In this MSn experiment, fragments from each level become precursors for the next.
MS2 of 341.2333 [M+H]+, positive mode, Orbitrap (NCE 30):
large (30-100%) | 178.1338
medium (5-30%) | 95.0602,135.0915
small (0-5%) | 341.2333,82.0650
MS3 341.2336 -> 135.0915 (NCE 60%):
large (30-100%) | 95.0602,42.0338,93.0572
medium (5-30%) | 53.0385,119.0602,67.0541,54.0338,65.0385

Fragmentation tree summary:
C20H29N4O+ -(C12H18N2O)-> C8H11N2+
{"formula": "C20H28N4O", "smiles": "CC(C)c1ccccc1NC(=O)CN1CCC(Cc2cnn(C)c2)C1"}
